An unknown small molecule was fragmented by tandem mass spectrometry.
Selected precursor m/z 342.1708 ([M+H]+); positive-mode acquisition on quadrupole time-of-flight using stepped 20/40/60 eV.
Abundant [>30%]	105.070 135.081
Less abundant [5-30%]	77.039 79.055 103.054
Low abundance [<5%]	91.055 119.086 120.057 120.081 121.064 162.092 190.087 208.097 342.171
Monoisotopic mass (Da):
341.1627
Ion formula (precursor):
C20H24NO4+
Note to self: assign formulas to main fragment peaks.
135.081 C9H11O+; 105.070 C8H9+; 79.055 C6H7+
Fragment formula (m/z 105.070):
C8H9+
From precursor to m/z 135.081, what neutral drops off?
C11H13NO3
Key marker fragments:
91.055 = benzyl/tropylium, 77.039 = phenyl
What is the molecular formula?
C20H23NO4
Calculate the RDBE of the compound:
10
Structural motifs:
carboxylic acid, amide, methoxy, benzene ring
Structural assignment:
COc1ccccc1C(C)NC(=O)CC(C)(C(=O)O)c1ccccc1
